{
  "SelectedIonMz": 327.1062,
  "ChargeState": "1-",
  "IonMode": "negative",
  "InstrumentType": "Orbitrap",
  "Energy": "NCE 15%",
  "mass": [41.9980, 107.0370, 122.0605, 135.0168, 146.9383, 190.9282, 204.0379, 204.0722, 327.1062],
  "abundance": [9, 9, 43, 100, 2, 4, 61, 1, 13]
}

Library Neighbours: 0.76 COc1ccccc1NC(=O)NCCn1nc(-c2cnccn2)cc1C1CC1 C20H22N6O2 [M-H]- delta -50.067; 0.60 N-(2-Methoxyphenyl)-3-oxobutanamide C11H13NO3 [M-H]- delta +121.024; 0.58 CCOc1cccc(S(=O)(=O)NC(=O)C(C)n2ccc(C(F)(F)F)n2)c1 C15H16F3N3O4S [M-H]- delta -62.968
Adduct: [M-H]-
Formula: C14H15F3N4O2
Fragments: 122.0605 C7H8NO-, 41.9980 CNO-
Diagnostic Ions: 41.9980 = cyanate
Groups: methoxy, urea, benzene ring, pyrazole, trifluoromethyl
Smiles: COc1cccc(NC(=O)NCCn2ccc(C(F)(F)F)n2)c1
